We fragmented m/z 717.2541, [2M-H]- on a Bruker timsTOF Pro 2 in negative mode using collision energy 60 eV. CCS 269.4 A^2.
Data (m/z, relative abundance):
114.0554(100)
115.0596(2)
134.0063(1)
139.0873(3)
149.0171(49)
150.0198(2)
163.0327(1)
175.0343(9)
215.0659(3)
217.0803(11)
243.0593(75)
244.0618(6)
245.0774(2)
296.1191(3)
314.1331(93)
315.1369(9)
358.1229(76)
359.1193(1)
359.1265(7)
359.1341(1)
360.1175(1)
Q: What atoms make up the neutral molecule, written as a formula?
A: C18H21N3O3S
Q: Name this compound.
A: (2R)-1-[1-(1,3-benzothiazol-2-yl)piperidine-4-carbonyl]pyrrolidine-2-carboxylic acid
Q: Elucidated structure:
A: N1(c2nc3ccccc3s2)CCC(C(=O)N2CCCC2C(=O)O)CC1
